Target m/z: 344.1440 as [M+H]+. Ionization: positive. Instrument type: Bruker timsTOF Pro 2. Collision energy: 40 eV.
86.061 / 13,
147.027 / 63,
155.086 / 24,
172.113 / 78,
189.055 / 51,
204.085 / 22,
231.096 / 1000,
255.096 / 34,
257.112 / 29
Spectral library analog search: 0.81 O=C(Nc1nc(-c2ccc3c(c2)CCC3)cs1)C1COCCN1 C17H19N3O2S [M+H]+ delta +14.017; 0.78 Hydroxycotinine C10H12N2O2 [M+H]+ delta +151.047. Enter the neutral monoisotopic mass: 343.1354. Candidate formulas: C16H15F2N7 (+3.0 ppm), C10H26ClN7S2 (-3.6 ppm), C18H21N3O2S (+3.7 ppm), C10H17N9O5 (+4.3 ppm), C11H18FN9OS (+8.2 ppm); 56 CHNOPSFCl formulas within 10 ppm. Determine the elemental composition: C18H21N3O2S. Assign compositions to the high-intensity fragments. 255.096 C15H15N2S+, 231.096 C13H15N2S+. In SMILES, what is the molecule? CC(=O)NC(C)C(=O)Nc1nc(-c2ccc3c(c2)CCCC3)cs1.
